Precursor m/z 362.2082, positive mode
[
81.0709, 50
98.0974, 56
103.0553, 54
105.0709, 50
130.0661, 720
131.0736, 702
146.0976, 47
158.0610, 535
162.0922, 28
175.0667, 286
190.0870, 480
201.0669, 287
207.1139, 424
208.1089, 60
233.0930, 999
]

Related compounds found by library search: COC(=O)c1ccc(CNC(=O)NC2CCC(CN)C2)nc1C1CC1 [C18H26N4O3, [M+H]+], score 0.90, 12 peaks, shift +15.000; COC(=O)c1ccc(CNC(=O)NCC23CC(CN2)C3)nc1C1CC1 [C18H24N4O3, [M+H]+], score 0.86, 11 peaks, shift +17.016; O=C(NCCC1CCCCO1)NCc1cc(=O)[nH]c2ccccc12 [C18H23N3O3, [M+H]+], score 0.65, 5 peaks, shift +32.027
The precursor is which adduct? [M+H]+
Suggest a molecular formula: C19H27N3O4
Major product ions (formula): 233.0930 C12H13N2O3+, 190.0870 C11H12NO2+, 158.0610 C10H8NO+, 131.0736 C9H9N+, 130.0661 C9H8N+
The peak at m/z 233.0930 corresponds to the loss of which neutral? C7H15NO
Which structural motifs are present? ester; methoxy; urea; pyridine
What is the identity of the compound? methyl 2-cyclopropyl-6-[({[(1S,2S)-2-methoxycyclohexyl]carbamoyl}amino)methyl]pyridine-3-carboxylate
Structure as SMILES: COC(=O)c1ccc(CNC(=O)NC2CCCCC2OC)nc1C1CC1
Instrument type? Bruker timsTOF Pro 2
Which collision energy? 40 eV
Collision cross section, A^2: 190.6
